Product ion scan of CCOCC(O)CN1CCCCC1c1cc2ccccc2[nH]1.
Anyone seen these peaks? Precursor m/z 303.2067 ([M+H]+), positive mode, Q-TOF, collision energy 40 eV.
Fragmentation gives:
>30% | 130.066 [C9H8N+] 143.074 [C10H9N+] 156.082 [C11H10N+] 184.113 [C13H14N+]
5-30% | 155.073 [C11H9N+] 168.082 [C12H10N+] 169.089 [C12H11N+] 182.098 [C13H12N+]
